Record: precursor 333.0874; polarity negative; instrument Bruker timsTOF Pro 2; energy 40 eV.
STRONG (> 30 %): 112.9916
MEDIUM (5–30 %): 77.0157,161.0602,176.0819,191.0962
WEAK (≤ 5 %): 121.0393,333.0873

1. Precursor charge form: [M-H]-
2. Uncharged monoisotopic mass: 334.0945
3. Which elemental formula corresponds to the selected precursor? C14H14ClN6O2-
4. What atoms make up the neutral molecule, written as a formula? C14H15ClN6O2
5. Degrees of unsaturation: 10
6. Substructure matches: amide; lactam; pyrazole; pyrimidine; aryl chloride
7. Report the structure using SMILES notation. CN1C(=O)CC(NC(=O)c2ncncc2Cl)C1c1ccnn1C
